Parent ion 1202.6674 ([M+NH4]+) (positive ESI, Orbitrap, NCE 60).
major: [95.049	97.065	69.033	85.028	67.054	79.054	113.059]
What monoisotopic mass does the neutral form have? 1184.6342
So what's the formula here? C60H96O23
Which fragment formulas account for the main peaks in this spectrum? 97.065 C6H9O+, 95.049 C6H7O+, 69.033 C4H5O+
Compound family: Steroidal glycosides
Classify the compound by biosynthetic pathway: Terpenoids; Steroids
Substance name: Hoodigoside G
Write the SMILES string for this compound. CC=C(C)C(=O)OC1CC2C(CC=C3CC(OC4CC(OC)C(OC5CC(OC)C(OC6OC(C)C(OC7CC(OC)C(OC8OC(CO)C(O)C(O)C8O)C(C)O7)C(OC)C6O)C(C)O5)C(C)O4)CCC32C)C2(O)CCC(C(C)=O)C12C
Known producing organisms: Hoodia gordonii
